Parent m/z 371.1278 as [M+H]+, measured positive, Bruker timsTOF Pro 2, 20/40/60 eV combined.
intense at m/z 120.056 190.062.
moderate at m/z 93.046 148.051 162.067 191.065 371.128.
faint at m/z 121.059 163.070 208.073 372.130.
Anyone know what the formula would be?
C19H19ClN4O2
What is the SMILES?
c1(C)oc(-c2cnn(C)c2)nc1C(=O)N1CC(C)(C)c2c(Cl)cccc21
